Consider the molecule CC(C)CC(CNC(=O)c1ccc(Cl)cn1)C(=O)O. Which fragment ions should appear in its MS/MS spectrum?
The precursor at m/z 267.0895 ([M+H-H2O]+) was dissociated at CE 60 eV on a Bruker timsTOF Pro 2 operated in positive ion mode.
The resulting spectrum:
65.0386,3 <C5H5+>;
76.0180,29 <C5H2N+>;
77.0385,34 <C6H5+>;
91.0540,5 <C7H7+>;
92.0261,30;
93.0699,4 <C7H9+>;
107.0492,3 <C7H7O+>;
111.9953,100 <C5H3ClN+>
